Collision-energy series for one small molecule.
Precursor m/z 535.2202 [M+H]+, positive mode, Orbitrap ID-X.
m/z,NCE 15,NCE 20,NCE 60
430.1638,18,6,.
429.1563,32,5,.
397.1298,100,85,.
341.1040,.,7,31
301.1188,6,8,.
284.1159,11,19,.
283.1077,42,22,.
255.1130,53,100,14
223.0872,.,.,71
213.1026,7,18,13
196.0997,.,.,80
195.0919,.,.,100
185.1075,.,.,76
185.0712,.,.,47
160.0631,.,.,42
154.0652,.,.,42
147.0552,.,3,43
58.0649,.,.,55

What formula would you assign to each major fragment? 429.1563 C24H21N4O4+, 397.1298 C23H17N4O3+, 284.1159 C16H16N2O3+, 283.1077 C16H15N2O3+, 255.1130 C15H15N2O2+, 223.0872 C14H11N2O+, 213.1026 C13H13N2O+, 185.1075 C12H13N2+
Determine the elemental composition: C28H30N4O7
Q: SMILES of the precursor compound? COC(=O)C(CC1(OC(=O)C(C)C)c2ccccc2N2C(=O)C(C)(C)N(O)C21)n1cnc2ccccc2c1=O
